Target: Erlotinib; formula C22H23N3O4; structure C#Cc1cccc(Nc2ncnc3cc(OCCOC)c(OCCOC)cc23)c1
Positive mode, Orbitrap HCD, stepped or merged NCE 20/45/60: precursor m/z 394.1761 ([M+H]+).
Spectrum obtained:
59.0489 98
118.0649 42
161.0345 33
205.0755 25
206.0598 26
232.0872 21
248.0824 32
250.0975 83
260.0814 23
276.0772 123
277.0854 42
278.0929 999
292.1087 26
304.1086 79
336.1345 143
394.1766 405
